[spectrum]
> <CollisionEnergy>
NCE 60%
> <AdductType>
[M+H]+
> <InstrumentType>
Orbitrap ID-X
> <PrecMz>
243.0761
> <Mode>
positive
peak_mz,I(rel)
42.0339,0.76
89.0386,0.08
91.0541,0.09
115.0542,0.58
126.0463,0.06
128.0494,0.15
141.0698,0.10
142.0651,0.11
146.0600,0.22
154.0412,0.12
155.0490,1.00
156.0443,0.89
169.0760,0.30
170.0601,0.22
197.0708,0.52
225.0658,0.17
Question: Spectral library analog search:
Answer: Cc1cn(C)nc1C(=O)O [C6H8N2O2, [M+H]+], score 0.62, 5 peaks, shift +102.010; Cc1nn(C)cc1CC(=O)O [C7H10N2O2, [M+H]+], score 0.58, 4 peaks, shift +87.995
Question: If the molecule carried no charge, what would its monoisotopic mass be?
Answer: 242.0691
Question: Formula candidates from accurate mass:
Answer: C11H12F2N2S (-0.4 ppm), C13H10N2O3 (-1.3 ppm), C5H12ClFN6O2 (-2.5 ppm), C7H11N6O2P (+2.9 ppm); 10 CHNOPSFCl formulas within 5 ppm
Question: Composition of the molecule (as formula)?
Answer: C13H10N2O3
Question: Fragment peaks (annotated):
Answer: 225.0658 C13H9N2O2+; 197.0708 C12H9N2O+; 169.0760 C11H9N2+
Question: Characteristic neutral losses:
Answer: H2O (water) to 225.0658; CH2O2 (formic acid (or H2O + CO)) to 197.0708
Question: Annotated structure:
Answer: Cn1cc(C(=O)O)c(-c2coc3ccccc23)n1
